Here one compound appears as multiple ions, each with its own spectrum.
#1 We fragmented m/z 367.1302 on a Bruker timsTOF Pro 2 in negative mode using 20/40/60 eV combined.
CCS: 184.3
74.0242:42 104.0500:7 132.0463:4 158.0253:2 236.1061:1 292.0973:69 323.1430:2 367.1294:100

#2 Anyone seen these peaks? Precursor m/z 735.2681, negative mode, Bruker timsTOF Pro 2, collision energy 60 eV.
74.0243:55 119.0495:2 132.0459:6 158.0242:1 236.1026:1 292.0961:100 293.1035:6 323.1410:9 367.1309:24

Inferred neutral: 368.1375 from 367.1302 as [M-H]-, 368.1377 from 735.2681 as [2M-H]-
Based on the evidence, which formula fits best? C20H20N2O5. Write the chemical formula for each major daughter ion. from the [M-H]- precursor, 292.0973 C18H14NO3-; 132.0463 C8H6NO-; 104.0500 C7H6N-; 74.0242 C2H4NO2-. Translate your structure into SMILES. O=C(O)CNC(=O)Cc1ccc(NC(=O)C2OCCc3ccccc32)cc1.
